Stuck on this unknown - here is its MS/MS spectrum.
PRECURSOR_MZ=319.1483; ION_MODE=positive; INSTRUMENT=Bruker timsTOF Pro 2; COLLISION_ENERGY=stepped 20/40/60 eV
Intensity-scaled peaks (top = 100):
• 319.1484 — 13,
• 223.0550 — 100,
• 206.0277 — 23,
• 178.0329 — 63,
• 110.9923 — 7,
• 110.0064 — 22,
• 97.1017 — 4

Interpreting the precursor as [M+H]+ gives M = 319.1483 - 1.0073, i.e. 318.1410 Da.
Taking C17H22N2O2S from the 46 candidates at 10 ppm (+2.6 ppm error, RDBE 8).
Product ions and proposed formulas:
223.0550 C10H11N2O2S+, loss of C7H12
206.0277 C10H8NO2S+, loss of C7H15N
178.0329 C9H8NOS+, loss of C8H15NO
97.1017 C7H13+, loss of C10H10N2O2S
Here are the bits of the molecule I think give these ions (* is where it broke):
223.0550 *NC(=O)Cc1nc(-c2ccsc2)oc1C
206.0277 *C(=O)Cc1nc(-c2ccsc2)oc1C
178.0329 *Cc1nc(-c2ccsc2)oc1C
97.1017 *C1(C)CCCCC1
Everything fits 2-[5-methyl-2-(thiophen-3-yl)-1,3-oxazol-4-yl]-N-(1-methylcyclohexyl)acetamide, C17H22N2O2S, SMILES C1CCC(C)(NC(=O)Cc2nc(-c3ccsc3)oc2C)CC1.
